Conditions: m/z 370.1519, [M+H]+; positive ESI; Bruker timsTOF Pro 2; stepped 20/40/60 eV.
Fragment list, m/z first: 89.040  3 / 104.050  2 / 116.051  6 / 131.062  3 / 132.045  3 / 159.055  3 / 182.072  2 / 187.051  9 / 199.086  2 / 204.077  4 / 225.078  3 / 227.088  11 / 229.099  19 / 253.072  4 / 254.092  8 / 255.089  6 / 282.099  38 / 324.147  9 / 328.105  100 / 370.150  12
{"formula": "C18H19N5O4", "smiles": "CC(C)c1noc2nc(C3CC3)cc(C(=O)Nc3cnn(CC(=O)O)c3)c12"}
